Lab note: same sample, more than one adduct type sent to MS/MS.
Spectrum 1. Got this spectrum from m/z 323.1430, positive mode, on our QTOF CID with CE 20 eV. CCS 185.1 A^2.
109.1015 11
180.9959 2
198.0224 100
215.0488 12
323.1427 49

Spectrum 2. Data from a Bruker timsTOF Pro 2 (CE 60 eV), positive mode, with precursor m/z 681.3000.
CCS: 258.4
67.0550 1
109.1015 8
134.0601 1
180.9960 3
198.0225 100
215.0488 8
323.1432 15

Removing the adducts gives 340.1463 from 323.1430 as [M+H-H2O]+; 340.1464 from 681.3000 as [2M+H]+.
Formula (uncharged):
C16H24N2O4S
Top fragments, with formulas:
from the [2M+H]+ precursor, 198.0225 C8H8NO3S+; 180.9960 C8H5O3S+; 109.1015 C8H13+
Resolved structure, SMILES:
Cc1c(C(=O)NCC2(O)CCCCCC2)cccc1S(N)(=O)=O
